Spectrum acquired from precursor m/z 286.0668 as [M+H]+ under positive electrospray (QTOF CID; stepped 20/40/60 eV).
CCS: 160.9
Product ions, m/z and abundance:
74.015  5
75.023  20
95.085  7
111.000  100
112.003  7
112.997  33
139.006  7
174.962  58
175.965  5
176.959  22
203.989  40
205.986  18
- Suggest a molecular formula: C13H16ClNO2S
- Which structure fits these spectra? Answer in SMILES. CC1=C(C)CN(S(=O)(=O)c2ccc(Cl)cc2)CC1
- Identified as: 1-(4-chlorobenzenesulfonyl)-4,5-dimethyl-1,2,3,6-tetrahydropyridine
